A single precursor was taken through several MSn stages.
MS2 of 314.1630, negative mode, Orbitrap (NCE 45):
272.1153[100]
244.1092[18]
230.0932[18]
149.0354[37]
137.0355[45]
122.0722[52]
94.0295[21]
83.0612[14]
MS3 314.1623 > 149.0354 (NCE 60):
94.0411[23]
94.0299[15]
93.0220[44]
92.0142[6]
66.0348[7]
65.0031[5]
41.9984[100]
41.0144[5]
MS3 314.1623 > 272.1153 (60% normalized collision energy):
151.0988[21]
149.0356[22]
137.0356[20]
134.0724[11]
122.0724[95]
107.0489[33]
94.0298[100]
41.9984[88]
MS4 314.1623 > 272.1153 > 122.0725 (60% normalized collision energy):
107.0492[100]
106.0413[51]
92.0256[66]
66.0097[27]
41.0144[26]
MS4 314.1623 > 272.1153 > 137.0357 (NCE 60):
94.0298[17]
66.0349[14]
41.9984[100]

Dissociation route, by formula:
C16H20N5O2- -(C9H15N3)-> C7H5N2O2-
C16H20N5O2- -(C3H6)-> C13H14N5O2- -(C7H6N2O2)-> C6H8N3-
C16H20N5O2- -(C3H6)-> C13H14N5O2- -(C7H9N3)-> C6H5N2O2-
{"adduct": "[M-H]-", "formula": "C16H21N5O2", "smiles": "CC(C)n1cnnc1C1CCN(C(=O)c2cncc(O)c2)CC1"}
